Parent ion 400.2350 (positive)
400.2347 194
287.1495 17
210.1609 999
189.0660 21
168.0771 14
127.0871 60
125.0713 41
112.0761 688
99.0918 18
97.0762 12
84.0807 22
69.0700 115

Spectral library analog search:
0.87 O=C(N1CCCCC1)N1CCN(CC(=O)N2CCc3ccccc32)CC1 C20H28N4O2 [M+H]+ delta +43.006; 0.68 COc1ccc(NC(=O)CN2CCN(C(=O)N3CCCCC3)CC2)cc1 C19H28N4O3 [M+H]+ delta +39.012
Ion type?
[M+H]+
Formula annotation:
C21H29N5O3
Can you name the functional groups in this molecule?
methoxy, tertiary amine, urea, benzene ring, piperidine, piperazine
Best-matching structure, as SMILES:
COc1cc(-c2noc(CN3CCN(C(=O)N4CCCCC4)CC3)n2)ccc1C
MS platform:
Bruker timsTOF Pro 2
CE:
stepped 20/40/60 eV
Collision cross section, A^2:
205.7
